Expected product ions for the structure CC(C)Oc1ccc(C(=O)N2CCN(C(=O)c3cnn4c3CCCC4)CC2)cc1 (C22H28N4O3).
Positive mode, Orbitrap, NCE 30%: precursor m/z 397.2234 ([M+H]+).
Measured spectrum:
W [up to 5%]: 105.069 155.070
S [over 30%]: 121.028 149.071 163.075
